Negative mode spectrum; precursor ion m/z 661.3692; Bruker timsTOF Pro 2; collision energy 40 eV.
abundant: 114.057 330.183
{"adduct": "[2M-H]-", "formula": "C18H25N3O3", "fragments": "330.183 C18H24N3O3-; 114.057 C5H8NO2-", "smiles": "O=C(O)C1CCCN1C(=O)CCN1CCN(c2ccccc2)CC1"}
